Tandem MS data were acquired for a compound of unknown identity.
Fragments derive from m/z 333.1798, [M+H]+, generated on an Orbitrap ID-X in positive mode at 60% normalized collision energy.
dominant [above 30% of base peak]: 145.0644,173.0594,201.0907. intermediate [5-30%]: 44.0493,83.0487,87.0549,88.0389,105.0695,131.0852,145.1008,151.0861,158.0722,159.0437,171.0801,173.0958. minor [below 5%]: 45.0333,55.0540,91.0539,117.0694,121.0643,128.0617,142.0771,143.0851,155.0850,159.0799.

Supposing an [M+H]+ ion, M works out to 333.1798 - 1.0073 = 332.1725 Da.
Of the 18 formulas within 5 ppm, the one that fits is C18H24N2O4 (-3.3 ppm, RDBE 8).
Breaking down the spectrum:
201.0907 C13H13O2+, loss of C5H12N2O2
173.0594 C11H9O2+, loss of C7H16N2O2
171.0801 C12H11O+, loss of C6H14N2O3
145.0644 C10H9O+, loss of C8H16N2O3
87.0549 C3H7N2O+, loss of C15H18O3
Here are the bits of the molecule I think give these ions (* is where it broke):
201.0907 *C1c2cc(C)ccc2OC2(*)CCCOC12
So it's CCOCCN1C(=O)NC2c3cc(C)ccc3OC13CCCOC23, which fits C18H24N2O4.
